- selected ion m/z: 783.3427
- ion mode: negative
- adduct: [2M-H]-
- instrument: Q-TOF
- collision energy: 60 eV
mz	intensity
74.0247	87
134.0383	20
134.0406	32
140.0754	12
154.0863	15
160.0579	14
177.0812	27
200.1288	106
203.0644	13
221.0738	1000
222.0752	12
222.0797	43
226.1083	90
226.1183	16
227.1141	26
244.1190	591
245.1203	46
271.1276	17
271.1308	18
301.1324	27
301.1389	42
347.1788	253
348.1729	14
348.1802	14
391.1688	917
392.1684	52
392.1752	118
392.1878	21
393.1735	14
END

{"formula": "C20H25FN2O5", "diagnostic_ions": "74.0247 = glycinate", "rdbe": "9", "smiles": "CCOC1COCCC1CC(=O)NC(Cc1c[nH]c2cc(F)ccc12)C(=O)O", "name": "2-[2-(3-ethoxyoxan-4-yl)acetamido]-3-(6-fluoro-1H-indol-3-yl)propanoic acid"}
